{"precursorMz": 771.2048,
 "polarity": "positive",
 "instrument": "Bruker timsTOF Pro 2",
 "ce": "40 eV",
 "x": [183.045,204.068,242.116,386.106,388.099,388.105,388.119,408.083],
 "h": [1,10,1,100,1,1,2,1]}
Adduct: [2M+H]+
Formula: C20H19NO5S
Rdbe: 12
Smiles: CC(c1ccc(S(C)(=O)=O)cc1)N(C)C(=O)c1cc(=O)c2ccccc2o1
